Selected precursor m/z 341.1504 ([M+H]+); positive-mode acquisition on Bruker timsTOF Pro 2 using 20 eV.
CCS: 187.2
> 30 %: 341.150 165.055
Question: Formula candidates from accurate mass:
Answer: C19H20N2O4 (+2.4 ppm), C9H21ClF4N6O (+8.7 ppm), C9H24N8O2S2 (-9.5 ppm); 62 CHNOPSFCl formulas within 10 ppm
Question: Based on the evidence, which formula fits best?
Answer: C19H20N2O4
Question: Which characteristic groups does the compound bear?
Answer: amide; lactam; methoxy; benzene ring
Question: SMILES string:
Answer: COc1ccc(OC)c(C(=O)Nc2ccc3c(c2)CCC(=O)N3C)c1
Question: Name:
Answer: 2,5-dimethoxy-N-(1-methyl-2-oxo-1,2,3,4-tetrahydroquinolin-6-yl)benzamide
